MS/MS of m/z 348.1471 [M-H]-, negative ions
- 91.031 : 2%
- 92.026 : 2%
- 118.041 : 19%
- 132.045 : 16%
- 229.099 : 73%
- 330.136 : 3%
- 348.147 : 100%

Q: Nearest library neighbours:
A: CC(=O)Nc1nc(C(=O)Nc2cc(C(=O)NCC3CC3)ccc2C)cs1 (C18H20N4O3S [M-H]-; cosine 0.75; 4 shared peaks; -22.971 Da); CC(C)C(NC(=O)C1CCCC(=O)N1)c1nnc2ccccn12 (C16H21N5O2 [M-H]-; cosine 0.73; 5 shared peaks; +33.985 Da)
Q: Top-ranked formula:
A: C19H19N5O2
Q: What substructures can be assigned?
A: amide; benzene ring; imidazole; pyrimidine
Q: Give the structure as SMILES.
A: Cc1ccc(C(=O)NCC2CC2)cc1NC(=O)c1cn2cccnc2n1
Q: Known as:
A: N-{5-[(cyclopropylmethyl)carbamoyl]-2-methylphenyl}imidazo[1,2-a]pyrimidine-2-carboxamide
Q: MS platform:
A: Bruker timsTOF Pro 2
Q: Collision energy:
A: 20/40/60 eV combined
Q: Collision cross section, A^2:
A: 197.2
